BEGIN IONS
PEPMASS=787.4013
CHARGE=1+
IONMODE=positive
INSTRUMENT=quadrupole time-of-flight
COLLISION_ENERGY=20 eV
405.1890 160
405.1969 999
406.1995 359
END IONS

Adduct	[2M+Na]+
Formula	C23H27FN2O2
Rdbe	11
